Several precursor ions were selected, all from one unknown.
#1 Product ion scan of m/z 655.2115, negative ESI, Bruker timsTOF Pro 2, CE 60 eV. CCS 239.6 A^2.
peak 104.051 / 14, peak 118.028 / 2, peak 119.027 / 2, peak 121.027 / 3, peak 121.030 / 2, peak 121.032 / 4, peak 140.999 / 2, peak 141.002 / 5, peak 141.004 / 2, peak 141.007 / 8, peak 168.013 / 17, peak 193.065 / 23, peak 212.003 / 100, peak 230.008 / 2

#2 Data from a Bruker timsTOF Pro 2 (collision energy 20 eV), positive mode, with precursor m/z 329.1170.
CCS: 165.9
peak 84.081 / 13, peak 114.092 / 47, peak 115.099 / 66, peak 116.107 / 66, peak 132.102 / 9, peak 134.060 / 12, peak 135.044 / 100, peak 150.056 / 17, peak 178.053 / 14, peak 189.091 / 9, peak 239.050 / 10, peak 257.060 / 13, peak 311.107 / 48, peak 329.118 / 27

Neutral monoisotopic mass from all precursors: 328.1094 from 655.2115 as [2M-H]-, 328.1097 from 329.1170 as [M+H]+.
Based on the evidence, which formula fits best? C14H20N2O5S. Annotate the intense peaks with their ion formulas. from the [M+H]+ precursor, 311.107 C14H19N2O4S+; 135.044 C8H7O2+; 116.107 C6H14NO+; 115.099 C6H13NO+; 114.092 C6H12NO+. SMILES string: O1CCN(S(=O)(=O)NCc2cccc(C(=O)O)c2)CC1(C)C. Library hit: 3-({[(2,2-dimethylmorpholin-4-yl)sulfonyl]amino}methyl)benzoic acid.
